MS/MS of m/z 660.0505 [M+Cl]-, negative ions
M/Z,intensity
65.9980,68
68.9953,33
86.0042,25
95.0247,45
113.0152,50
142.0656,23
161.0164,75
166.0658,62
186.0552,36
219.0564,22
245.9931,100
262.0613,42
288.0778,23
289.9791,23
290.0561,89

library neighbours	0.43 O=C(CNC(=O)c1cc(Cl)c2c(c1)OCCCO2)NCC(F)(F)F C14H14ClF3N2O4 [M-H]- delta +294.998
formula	C26H17ClF9N3O3
groups	amide; benzene ring; trifluoromethyl; aryl chloride
smiles	O=C(CNC(=O)c1ccc(C2=NOC(c3cc(Cl)cc(C(F)(F)F)c3)(C(F)(F)F)C2)c2ccccc12)NCC(F)(F)F
name	Afoxolaner
instrument	Orbitrap ID-X
collision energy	NCE 60%
